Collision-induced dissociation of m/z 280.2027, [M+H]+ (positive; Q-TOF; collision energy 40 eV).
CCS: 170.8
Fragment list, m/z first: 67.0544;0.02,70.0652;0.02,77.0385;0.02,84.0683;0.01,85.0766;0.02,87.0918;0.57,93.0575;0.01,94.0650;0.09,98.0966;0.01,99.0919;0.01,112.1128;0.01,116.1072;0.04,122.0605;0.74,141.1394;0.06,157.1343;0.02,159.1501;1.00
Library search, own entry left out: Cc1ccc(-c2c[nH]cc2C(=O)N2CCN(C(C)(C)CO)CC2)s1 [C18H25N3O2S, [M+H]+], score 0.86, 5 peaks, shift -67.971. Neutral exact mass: 279.1947. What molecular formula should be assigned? C15H25N3O2. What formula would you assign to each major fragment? 159.1501 C8H19N2O+; 141.1394 C8H17N2+; 122.0605 C7H8NO+; 94.0650 C6H8N+; 87.0918 C4H11N2+. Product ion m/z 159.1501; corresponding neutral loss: C7H7NO. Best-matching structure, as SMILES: CCC(CO)N1CCN(C(=O)c2[nH]c(C)cc2C)CC1.
